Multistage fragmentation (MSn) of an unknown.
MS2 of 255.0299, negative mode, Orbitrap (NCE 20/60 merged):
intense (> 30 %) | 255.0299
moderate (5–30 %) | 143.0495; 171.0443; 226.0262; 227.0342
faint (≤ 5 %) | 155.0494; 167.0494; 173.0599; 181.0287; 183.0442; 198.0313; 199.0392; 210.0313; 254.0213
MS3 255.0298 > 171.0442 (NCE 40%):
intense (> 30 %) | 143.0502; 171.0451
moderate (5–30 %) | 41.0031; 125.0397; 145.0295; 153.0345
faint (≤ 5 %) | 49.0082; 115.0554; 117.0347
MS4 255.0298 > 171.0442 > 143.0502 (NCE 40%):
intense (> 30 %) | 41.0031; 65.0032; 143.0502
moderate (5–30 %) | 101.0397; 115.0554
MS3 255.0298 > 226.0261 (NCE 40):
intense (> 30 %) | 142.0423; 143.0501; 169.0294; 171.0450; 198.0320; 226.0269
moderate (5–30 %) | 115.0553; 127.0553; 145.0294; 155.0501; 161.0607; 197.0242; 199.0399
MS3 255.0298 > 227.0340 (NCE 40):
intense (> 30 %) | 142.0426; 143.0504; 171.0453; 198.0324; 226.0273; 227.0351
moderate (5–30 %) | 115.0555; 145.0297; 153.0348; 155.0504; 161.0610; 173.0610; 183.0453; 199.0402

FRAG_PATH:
C14H7O5- -(CHO)-> C13H6O4-
C14H7O5- -(CO)-> C13H7O4-
ADDUCT: [M-H]-
FORMULA: C14H8O5
NP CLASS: Polyketides; Polycyclic aromatic polyketides
SMILES: O=C1c2ccccc2C(=O)c2c1cc(O)c(O)c2O
NAME: Anthragallol
REPORTED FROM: Rubia tinctorum, Coprosma lucida
